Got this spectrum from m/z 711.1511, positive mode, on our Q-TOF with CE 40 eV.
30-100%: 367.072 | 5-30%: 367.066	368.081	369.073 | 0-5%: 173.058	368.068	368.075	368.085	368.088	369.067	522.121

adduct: [2M+Na]+
neutral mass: 344.0806
formula: C15H15F3N2O2S
precursor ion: C30H30F6N4NaO4S2+
